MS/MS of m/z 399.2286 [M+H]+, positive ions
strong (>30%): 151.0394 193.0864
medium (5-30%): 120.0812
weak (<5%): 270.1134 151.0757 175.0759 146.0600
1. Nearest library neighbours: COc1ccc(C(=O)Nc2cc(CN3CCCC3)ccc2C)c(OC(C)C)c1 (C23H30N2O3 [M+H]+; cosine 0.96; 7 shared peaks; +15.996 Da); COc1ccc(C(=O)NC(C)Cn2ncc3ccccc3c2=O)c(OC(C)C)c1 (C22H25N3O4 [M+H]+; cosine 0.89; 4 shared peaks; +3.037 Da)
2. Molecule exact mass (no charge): 398.2206
3. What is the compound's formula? C23H30N2O4
4. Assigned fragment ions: 193.0864 C11H13O3+; 151.0394 C8H7O3+; 120.0812 C8H10N+
5. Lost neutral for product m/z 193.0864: C12H18N2O
6. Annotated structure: COc1ccc(C(=O)Nc2cc(CN3CCOCC3)ccc2C)c(OC(C)C)c1
7. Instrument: Bruker timsTOF Pro 2
8. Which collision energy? 40 eV
9. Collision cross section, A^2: 203.1
